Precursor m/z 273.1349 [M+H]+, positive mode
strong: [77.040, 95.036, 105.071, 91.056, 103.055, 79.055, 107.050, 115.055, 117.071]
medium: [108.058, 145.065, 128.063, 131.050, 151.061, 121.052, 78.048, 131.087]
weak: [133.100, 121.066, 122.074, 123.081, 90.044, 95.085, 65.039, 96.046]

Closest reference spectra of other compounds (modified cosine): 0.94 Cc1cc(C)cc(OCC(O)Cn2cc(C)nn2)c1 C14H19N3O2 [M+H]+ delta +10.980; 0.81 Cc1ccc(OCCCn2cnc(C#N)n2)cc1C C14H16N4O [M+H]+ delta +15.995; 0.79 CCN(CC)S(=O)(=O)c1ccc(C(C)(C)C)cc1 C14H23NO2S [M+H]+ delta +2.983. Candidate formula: C14H16N4O2. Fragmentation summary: 105.071 C8H9+, 103.055 C8H7+, 95.036 C3H3N4+, 91.056 C7H7+, 77.040 C6H5+. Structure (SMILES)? Cc1cc(C)cc(OCC(O)Cn2cnc(C#N)n2)c1. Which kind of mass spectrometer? Bruker timsTOF Pro 2. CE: 60 eV. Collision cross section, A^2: 167.2.
